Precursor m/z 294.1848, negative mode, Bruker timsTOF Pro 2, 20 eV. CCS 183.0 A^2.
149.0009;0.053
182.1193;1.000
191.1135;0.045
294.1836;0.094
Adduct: [M-H]-
Formula: C15H25N3O3
Precursor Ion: C15H24N3O3-
Fragments: 182.1193 C10H16NO2-
Smiles: Cc1noc(C)c1NC(=O)NC(C)(CO)C1CCCCC1
